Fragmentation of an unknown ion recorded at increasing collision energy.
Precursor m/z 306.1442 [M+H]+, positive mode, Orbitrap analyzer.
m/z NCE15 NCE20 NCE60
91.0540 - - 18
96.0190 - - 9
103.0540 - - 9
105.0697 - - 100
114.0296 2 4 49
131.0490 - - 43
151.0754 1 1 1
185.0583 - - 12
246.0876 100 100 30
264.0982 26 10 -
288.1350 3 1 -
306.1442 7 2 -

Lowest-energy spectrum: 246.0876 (C12H12N3O3+) on top. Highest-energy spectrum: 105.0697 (C8H9+) on top.
What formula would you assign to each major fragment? 264.0982 C12H14N3O4+; 246.0876 C12H12N3O3+; 185.0583 C10H7N3O+; 131.0490 C9H7O+; 114.0296 C3H4N3O2+; 105.0697 C8H9+; 91.0540 C7H7+. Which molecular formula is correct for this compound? C15H19N3O4. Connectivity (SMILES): COc1ccccc1C(O)Cn1cnc(C(=O)OC(C)C)n1.
